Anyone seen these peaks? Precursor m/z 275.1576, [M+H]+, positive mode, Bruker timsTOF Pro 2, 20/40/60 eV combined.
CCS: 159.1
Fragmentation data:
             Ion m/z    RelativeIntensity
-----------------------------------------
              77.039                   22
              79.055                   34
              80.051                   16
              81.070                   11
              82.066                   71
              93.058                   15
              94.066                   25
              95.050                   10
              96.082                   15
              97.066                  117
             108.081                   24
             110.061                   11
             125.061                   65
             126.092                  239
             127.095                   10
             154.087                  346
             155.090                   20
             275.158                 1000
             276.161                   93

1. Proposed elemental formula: C13H20F2N2O2
2. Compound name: rac-1-[(3aR,7aR)-octahydropyrano[3,4-c]pyrrole-3a-carbonyl]-3,3-difluoropiperidine
3. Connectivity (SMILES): C(=O)(N1CCCC(F)(F)C1)C12CNCC1CCOC2
